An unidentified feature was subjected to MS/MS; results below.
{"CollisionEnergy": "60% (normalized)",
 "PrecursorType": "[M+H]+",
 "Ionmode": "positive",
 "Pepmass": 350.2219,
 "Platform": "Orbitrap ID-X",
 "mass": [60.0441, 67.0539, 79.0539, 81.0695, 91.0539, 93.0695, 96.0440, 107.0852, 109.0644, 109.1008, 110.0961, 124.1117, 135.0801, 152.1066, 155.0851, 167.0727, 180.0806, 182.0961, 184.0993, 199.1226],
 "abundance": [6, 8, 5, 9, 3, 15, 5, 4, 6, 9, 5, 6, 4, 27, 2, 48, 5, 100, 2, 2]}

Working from [M+H]+: M = 350.2219 - 1.0073 = 349.2146 Da.
Tolerance 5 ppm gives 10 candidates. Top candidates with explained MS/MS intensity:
C14H31N5O3S -0.4 ppm, 39%
C12H25F2N9O -1.1 ppm, 81%
C15H24FN9 +2.2 ppm, 81%
C22H27N3O -2.3 ppm, 100%
The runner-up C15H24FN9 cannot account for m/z 152.1066, which C22H27N3O explains as C9H14NO+.
Looks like C22H27N3O is the answer: fragments fit, -2.3 ppm, RDBE 11.
So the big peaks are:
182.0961 C13H12N+, loss of C9H16N2O
167.0727 C12H9N+, loss of C10H19N2O
152.1066 C9H14NO+, loss of C13H14N2
109.1008 C8H13+, loss of C14H15N3O
93.0695 C7H9+, loss of C15H19N3O
81.0695 C6H9+, loss of C16H19N3O
67.0539 C5H7+, loss of C17H21N3O
Structural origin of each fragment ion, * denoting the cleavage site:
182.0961 *C(C)c1ccc(-c2ccncc2)cc1
167.0727 *C(*)c1ccc(-c2ccncc2)cc1
152.1066 *C(=O)CC1CC2CCC(C1)N2
Identified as CC(NC(=O)CC1CC2CCC(C1)N2)c1ccc(-c2ccncc2)cc1 (molecular formula C22H27N3O).
